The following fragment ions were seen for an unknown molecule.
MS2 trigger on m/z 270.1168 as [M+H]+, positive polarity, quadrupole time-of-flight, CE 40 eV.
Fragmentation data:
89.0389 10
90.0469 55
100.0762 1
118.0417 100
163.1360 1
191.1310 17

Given [M+H]+, one obtains M = 270.1168 - 1.0073 = 269.1095 Da.
Formula: C13H19NO3S, +3.6 ppm, RDBE 5 (one of 17 candidates at 10 ppm).
Annotated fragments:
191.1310 C12H17NO+, loss of CH3O2S
118.0417 C8H6O+, loss of C5H14NO2S
90.0469 C7H6+, loss of C6H14NO3S
89.0389 C7H5+, loss of C6H15NO3S
Spectrum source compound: CCN(CC)C(=O)c1ccc(CS(C)(=O)=O)cc1, C13H19NO3S.
